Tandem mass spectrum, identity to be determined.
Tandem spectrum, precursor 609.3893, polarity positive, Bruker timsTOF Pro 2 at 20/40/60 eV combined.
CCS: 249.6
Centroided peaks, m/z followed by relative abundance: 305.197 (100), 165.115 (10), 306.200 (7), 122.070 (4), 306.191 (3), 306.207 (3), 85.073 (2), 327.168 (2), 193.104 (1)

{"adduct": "[2M+H]+", "fragments": "305.197 C16H25N4O2+, 165.115 C8H13N4+, 122.070 C6H8N3+", "formula": "C16H24N4O2", "rdbe": "7", "groups": "amide; alcohol", "smiles": "O=C(C(O)C1CCCCC1)N1CCn2c(nnc2C2CC2)C1"}
